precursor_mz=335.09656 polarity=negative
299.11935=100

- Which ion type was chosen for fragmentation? [M+Cl]-
- Possible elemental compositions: C10H25N2O4PS (-0.4 ppm), C17H17FN2O2 (-0.8 ppm), C9H19ClF2N6O (-1.8 ppm), C12H26ClO4P (+4.8 ppm); 20 CHNOPSFCl formulas within 5 ppm
- Molecular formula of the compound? C17H17FN2O2
- Enter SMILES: CC(NC(=O)CNC(=O)c1cccc(F)c1)c1ccccc1
- Instrument: Orbitrap ID-X
- Which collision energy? NCE 20%
